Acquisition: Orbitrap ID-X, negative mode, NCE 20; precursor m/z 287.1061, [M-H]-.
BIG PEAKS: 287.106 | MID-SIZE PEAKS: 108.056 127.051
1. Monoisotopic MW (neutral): 288.1142
2. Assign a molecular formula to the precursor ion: C15H16ClN4-
3. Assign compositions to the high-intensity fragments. 108.056 C5H6N3-
4. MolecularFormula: C15H17ClN4
5. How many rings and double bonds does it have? 9
6. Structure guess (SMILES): Cc1nccc(NC2CCN(c3ccc(Cl)cc3)C2)n1
